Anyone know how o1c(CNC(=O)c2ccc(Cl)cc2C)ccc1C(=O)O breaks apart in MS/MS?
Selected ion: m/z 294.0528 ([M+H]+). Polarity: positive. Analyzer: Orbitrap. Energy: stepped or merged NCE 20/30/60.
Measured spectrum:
m/z: 51.0229 53.0385 69.0334 79.0177 97.0283 109.0283 120.0807 125.0150 125.0233 152.0262 153.0102 166.0057 184.0163 208.0276 214.0414 294.0536
abundance: 8 3 13 51 29 8 5 27 95 4 100 8 4 4 5 41
assignment: [C4H3+] [C4H5+] [C4H5O+] [C5H3O+] [C5H5O2+] [C6H5O2+] [C8H10N+] [C7H6Cl+] [C6H5O3+] [C8H7ClN+] [C8H6ClO+] [C8H5ClNO+] - - - [C14H13ClNO4+]
